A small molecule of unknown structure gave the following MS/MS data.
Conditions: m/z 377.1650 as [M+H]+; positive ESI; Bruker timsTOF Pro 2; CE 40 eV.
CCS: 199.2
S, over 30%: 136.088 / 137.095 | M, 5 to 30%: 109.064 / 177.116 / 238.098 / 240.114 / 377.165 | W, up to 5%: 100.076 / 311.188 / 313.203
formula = C18H24N4O3S
name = N,N-diethyl-4-({4H,5H,6H,7H-pyrazolo[1,5-a]pyridin-2-yl}sulfamoyl)benzamide
smiles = CCN(CC)C(=O)c1ccc(S(=O)(=O)Nc2cc3n(n2)CCCC3)cc1
